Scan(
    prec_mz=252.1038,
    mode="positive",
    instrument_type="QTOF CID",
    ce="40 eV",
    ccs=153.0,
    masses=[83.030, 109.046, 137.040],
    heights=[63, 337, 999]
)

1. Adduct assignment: [M+H]+
2. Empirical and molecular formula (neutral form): C13H14FNO3
3. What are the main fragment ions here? 137.040 C8H6FO+, 109.046 C7H6F+
4. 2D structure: Cc1ccc(C(=O)N2CCC(C(=O)O)C2)c(F)c1
